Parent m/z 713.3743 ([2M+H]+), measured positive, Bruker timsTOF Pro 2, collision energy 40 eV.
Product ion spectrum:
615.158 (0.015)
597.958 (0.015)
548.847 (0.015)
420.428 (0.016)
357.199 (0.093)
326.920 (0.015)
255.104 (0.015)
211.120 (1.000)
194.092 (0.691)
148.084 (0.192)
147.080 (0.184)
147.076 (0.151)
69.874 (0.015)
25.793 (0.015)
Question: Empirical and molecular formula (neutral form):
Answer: C19H24N4O3
Question: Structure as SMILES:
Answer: COc1cccc2c1CCC2NC(=O)N1CCC(c2nc(C)no2)CC1
Question: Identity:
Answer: N-(4-methoxy-2,3-dihydro-1H-inden-1-yl)-4-(3-methyl-1,2,4-oxadiazol-5-yl)piperidine-1-carboxamide
